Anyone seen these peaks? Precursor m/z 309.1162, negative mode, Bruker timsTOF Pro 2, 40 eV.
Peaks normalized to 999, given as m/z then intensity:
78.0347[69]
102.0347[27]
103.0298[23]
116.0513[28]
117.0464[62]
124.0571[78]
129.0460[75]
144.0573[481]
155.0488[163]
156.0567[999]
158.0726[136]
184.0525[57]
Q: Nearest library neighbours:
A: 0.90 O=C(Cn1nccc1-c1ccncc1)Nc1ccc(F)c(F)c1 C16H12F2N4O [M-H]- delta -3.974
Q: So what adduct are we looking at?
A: [M-H]-
Q: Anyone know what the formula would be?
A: C17H15FN4O
Q: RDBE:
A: 12
Q: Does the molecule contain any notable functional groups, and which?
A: amide, benzene ring, pyridine, pyrazole, aryl fluoride
Q: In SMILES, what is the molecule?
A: Cc1ccc(NC(=O)Cn2nccc2-c2ccncc2)cc1F
